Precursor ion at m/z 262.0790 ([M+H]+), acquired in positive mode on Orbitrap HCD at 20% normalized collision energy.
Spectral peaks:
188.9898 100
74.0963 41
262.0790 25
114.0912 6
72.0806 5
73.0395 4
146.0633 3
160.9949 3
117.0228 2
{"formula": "C8H15N5OS2", "groups": "amide, thioether", "smiles": "CCN(CC)C(=O)CSc1n[nH]c(=S)n1N"}
